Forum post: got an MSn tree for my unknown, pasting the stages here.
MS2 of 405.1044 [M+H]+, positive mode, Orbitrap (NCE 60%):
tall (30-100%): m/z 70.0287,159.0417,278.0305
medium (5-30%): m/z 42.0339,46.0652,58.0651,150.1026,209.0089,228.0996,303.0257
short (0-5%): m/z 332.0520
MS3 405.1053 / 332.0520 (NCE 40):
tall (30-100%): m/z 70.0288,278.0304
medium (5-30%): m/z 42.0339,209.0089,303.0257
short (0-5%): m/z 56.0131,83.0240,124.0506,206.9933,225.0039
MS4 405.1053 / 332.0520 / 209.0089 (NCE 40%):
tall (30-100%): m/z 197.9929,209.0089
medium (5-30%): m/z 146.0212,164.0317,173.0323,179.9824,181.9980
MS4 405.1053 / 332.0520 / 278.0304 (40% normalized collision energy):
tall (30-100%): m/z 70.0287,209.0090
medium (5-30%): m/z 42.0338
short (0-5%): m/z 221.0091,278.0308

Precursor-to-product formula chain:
C15H17ClF3N6O2+, minus C3H7NO gives C12H10ClF3N5O+, minus C5H5N3O gives C7H5ClF3N2+
formula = C15H16ClF3N6O2
smiles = CN(C)C(=O)Cn1nc2n(c1=O)CCN(c1ncc(C(F)(F)F)cc1Cl)C2
